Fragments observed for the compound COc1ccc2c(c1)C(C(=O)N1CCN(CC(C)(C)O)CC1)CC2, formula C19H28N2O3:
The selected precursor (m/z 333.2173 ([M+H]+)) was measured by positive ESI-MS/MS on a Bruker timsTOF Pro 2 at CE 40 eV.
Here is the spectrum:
(91.0549, 8) C7H7+; (98.0972, 3) C6H12N+; (112.1129, 2) C7H14N+; (115.0547, 2) C9H7+; (117.0708, 3) C9H9+; (119.0866, 2) C9H11+; (132.0580, 3) C9H8O+; (141.1397, 22) C8H17N2+; (147.0812, 100) C10H11O+; (159.1504, 5) C8H19N2O+; (244.1339, 4) C15H18NO2+.
CCS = 181.1
